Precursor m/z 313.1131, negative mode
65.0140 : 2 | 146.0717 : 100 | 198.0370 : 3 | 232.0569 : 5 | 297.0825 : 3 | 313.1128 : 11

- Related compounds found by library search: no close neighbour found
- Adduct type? [M-H]-
- Neutral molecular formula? C16H18N4OS
- Give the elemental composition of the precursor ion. C16H17N4OS-
- Which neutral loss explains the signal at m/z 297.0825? CH4
- What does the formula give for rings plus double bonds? 10
- What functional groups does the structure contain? thiophene; pyrimidine
- Structure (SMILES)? Cc1cc(C)nc(Cc2nc3scc(C(C)C)c3c(=O)[nH]2)n1
- MS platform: Bruker timsTOF Pro 2
- CE: 40 eV
- Collision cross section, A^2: 252.0
